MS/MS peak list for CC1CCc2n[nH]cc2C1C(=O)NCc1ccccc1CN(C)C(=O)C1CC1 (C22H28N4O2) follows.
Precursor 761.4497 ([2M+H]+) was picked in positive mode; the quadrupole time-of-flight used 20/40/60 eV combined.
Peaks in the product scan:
120.081 9
134.097 10
135.092 13
202.123 7
219.150 8
282.161 26
313.203 6
381.229 100
Collision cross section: 278.5
